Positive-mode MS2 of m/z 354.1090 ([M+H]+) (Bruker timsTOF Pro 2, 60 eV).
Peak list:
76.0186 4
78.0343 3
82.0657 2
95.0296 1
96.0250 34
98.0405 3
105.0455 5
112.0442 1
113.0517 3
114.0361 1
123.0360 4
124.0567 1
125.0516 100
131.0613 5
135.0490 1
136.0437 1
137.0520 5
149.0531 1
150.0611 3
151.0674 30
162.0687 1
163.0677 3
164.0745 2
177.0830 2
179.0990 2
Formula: C16H17F2N3O2S
Rdbe: 9
Smiles: O=S(=O)(NC1CCN(c2ncccc2F)CC1)c1ccc(F)cc1
